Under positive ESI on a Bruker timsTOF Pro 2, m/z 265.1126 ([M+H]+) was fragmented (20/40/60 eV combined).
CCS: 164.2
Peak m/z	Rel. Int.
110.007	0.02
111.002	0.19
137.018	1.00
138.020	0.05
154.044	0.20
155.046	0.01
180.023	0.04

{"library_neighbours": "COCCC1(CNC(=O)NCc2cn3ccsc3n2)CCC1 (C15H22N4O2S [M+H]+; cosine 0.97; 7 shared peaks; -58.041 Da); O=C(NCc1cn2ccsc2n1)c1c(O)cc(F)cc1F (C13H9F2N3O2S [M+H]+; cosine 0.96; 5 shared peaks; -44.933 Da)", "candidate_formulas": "C13H22Cl2O (+2.1 ppm), C6H15F3N4O4 (+3.0 ppm), C12H16N4OS (+3.2 ppm); 21 CHNOPSFCl formulas within 10 ppm", "formula": "C12H16N4OS", "precursor_ion": "C12H17N4OS+", "rdbe": "7", "smiles": "C(NC(=O)NC1CC(C)C1)c1cn2ccsc2n1", "name": "1-({imidazo[2,1-b][1,3]thiazol-6-yl}methyl)-3-(3-methylcyclobutyl)urea"}
